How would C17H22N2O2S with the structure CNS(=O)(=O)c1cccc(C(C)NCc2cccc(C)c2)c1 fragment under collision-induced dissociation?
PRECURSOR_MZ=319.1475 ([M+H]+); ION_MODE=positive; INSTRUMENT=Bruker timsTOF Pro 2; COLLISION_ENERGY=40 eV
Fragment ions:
ion 105.0702: 100 C8H9+
ion 103.0543: 16 C8H7+
ion 79.0543: 10 C6H7+
ion 93.9959: 9 CH4NO2S+
ion 169.0324: 7 C8H9O2S+
ion 77.0388: 7 C6H5+
ion 198.0587: 5 C9H12NO2S+
ion 134.0970: 4 C9H12N+
